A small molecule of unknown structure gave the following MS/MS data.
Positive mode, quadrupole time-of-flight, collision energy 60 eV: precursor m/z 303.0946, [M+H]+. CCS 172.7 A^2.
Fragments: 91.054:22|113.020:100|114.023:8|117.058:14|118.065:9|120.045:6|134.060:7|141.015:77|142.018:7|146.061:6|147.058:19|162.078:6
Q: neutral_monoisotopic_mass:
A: 302.0867
Q: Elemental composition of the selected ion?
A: C16H13F2N2O2+
Q: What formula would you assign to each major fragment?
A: 141.015 C7H3F2O+, 113.020 C6H3F2+, 91.054 C7H7+
Q: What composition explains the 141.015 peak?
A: C7H3F2O+
Q: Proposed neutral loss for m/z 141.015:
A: C9H10N2O
Q: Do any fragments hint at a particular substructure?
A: 91.054 = benzyl/tropylium
Q: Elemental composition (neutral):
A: C16H12F2N2O2
Q: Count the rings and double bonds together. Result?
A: 11
Q: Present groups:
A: amide; lactam; benzene ring; aryl fluoride
Q: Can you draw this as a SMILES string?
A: CN1C(=O)Cc2cc(NC(=O)c3cc(F)ccc3F)ccc21
